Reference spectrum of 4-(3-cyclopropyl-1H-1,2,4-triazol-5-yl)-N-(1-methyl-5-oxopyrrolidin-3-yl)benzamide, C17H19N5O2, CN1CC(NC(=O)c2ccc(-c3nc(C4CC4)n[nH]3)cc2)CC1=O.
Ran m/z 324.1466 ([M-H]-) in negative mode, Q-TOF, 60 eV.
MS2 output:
big peaks (> 30 %)	183.080 184.088 [C11H10N3-] 209.084 [C12H9N4-] 227.093 [C12H11N4O-]
mid-size peaks (5–30 %)	89.039 [C7H5-] 102.035 [C7H4N-] 115.030 120.045 [C7H6NO-] 140.040 [C9H4N2-] 141.047 [C9H5N2-] 158.049 181.078
